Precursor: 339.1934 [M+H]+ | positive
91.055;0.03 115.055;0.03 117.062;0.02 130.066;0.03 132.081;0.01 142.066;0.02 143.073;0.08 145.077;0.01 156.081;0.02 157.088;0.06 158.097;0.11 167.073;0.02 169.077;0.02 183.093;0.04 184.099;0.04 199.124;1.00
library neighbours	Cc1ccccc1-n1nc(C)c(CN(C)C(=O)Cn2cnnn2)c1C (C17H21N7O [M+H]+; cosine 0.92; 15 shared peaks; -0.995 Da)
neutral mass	338.1855
candidate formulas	C18H22N6O (+1.8 ppm), C16H27N4O2P (-3.1 ppm), C18H30N2S2 (+3.2 ppm), C19H27FO4 (-9.5 ppm); 36 CHNOPSFCl formulas within 10 ppm
formula	C18H22N6O
smiles	Cc1ccccc1-n1nc(C)c(CN(C)C(=O)Cn2cncn2)c1C
instrument	Bruker timsTOF Pro 2
collision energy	stepped 20/40/60 eV
ccs	176.2
